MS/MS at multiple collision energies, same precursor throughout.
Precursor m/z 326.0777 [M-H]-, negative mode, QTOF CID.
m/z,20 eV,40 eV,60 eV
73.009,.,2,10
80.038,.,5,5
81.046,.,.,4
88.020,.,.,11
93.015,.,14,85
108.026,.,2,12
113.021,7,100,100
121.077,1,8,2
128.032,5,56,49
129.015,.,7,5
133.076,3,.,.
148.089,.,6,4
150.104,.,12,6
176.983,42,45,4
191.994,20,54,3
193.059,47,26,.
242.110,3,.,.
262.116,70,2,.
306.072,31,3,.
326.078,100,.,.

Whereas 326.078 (C14H14F2N3O2S-) is the most intense fragment under gentle conditions, 113.021 (C6H3F2-) prevails under harsh ones.
1. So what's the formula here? C14H15F2N3O2S
2. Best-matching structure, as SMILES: O=S(=O)(c1cc(F)cc(F)c1)N1CCCC(c2ncc[nH]2)C1
